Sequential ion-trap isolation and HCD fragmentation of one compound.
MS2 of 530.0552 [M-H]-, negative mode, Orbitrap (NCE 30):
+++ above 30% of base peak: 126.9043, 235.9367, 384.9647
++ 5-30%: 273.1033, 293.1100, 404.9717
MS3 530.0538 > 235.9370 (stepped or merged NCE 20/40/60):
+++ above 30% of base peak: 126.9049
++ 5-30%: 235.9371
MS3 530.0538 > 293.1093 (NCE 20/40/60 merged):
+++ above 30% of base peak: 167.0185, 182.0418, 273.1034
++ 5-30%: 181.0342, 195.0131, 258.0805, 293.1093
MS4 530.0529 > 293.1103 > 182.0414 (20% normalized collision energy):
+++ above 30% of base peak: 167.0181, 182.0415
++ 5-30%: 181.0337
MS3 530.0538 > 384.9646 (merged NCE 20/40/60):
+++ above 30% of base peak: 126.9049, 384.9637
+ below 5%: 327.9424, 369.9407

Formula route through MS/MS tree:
C21H20F3IN3O2- -(C15H16F2N2O2)-> C6H4FIN-
Q: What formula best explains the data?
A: C21H21F3IN3O2
Q: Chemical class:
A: Benzene and substituted derivatives / Benzoic acids and derivatives
Q: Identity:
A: Cobimetinib
Q: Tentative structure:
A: O=C(c1ccc(F)c(F)c1Nc1ccc(I)cc1F)N1CC(O)(C2CCCCN2)C1
